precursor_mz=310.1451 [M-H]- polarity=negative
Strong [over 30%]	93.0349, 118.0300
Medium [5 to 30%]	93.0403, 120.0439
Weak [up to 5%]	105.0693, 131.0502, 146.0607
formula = C19H21NO3
groups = amide; alcohol; benzene ring
smiles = Cc1ccccc1CC(=O)NC1c2ccccc2OCC1CO
instrument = Bruker timsTOF Pro 2
collision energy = 60 eV
ccs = 173.9
